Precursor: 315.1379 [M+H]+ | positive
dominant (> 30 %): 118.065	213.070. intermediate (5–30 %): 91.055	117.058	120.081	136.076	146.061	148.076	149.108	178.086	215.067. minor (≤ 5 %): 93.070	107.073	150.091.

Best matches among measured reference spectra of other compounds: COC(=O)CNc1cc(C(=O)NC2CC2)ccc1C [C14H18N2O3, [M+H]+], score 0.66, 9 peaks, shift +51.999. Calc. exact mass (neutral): 314.1300. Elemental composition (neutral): C14H22N2O4S. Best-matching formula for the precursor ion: C14H23N2O4S+. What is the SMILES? O=S(=O)(c1ccc(C)c(NCC(=O)OC)c1)N(C)C(C)C. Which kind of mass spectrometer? Bruker timsTOF Pro 2. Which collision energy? 40 eV. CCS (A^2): 165.7.
